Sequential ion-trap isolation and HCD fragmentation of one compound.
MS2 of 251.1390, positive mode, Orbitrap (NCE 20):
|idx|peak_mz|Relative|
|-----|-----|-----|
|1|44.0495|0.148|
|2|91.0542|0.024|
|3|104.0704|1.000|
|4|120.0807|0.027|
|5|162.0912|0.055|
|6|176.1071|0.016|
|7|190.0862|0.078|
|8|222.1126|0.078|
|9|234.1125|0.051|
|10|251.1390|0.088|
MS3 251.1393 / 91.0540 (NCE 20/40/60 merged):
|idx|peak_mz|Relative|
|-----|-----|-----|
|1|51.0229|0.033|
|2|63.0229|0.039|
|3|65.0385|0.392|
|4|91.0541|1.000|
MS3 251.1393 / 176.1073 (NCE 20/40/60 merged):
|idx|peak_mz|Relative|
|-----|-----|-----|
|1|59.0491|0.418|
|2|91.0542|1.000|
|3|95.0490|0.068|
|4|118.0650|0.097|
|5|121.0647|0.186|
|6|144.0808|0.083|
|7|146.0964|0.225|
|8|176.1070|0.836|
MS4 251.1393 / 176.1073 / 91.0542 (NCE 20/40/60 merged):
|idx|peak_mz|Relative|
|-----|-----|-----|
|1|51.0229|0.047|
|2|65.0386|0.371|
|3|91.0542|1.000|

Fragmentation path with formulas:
C13H19N2O3+, minus C6H12N2O3 gives C7H7+
C13H19N2O3+, minus C2H5NO2 gives C11H14NO+, minus C4H7NO gives C7H7+
- which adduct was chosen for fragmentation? [M+H]+
- Assigned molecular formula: C13H18N2O3
- Write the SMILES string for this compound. C(=O)(NC(C)C(=O)OC)C(CN)c1ccccc1
